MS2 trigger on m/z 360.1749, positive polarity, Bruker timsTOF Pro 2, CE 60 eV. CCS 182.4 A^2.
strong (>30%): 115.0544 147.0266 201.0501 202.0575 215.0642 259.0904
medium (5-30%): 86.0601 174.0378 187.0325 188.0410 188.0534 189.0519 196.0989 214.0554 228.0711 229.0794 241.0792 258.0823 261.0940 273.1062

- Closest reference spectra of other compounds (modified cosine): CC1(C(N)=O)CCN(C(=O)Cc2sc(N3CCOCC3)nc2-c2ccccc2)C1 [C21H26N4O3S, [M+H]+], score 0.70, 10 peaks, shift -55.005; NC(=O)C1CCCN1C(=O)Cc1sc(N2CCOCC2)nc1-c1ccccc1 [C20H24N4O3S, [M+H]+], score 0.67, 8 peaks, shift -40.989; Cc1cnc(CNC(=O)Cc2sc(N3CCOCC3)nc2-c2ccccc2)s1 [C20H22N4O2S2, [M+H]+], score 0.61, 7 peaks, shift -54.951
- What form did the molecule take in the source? [M+H]+
- Possible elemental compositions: C19H22F5N (+1.1 ppm), C19H25N3O2S (+2.4 ppm), C11H24ClF2N7O2 (+7.8 ppm), C16H26F5NS (-8.3 ppm); 64 CHNOPSFCl formulas within 10 ppm
- Top-ranked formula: C19H25N3O2S
- For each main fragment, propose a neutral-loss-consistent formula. 259.0904 C14H15N2OS+; 229.0794 C13H13N2S+; 215.0642 C12H11N2S+; 214.0554 C12H10N2S+; 201.0501 C11H9N2S+; 188.0534 C11H10NS+; 174.0378 C10H8NS+; 86.0601 C4H8NO+
- Annotated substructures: amide, benzene ring, morpholine, thiazole
- Write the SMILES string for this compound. CC(=O)NC(C)CCc1ccc(-c2csc(N3CCOCC3)n2)cc1
